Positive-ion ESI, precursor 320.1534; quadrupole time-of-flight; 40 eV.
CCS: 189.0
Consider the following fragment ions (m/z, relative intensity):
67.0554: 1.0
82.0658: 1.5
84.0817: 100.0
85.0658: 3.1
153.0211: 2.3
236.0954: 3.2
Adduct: [M+H]+
Neutral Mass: 319.1451
Formula: C17H22ClN3O
Precursor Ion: C17H23ClN3O+
Fragments: 236.0954 C12H15ClN3+; 85.0658 C5H9O+; 84.0817 C5H10N+
Diagnostic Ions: 84.0817 = tetrahydropyridinium (piperidine type)
Smiles: CC(C)CC(=O)N1CCC(Nc2ccc(C#N)c(Cl)c2)CC1
